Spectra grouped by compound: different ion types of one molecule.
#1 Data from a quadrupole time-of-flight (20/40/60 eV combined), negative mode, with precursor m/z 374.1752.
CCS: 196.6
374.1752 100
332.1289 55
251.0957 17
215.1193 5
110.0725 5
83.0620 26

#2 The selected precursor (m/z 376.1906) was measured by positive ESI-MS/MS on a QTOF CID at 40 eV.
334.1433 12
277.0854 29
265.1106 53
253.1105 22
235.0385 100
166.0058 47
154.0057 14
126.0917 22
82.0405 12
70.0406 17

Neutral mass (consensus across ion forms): 375.1825 from 374.1752 as [M-H]-; 375.1833 from 376.1906 as [M+H]+
Write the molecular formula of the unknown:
C19H26ClN5O
What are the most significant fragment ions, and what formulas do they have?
from the [M-H]- precursor, 332.1289 C16H19ClN5O-, 251.0957 C13H16ClN2O-, 215.1193 C13H15N2O-, 110.0725 C5H8N3-
Write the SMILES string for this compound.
c1(CNc2ccc(C(=O)N3CCCCC3C)c(Cl)c2)ncnn1C(C)C
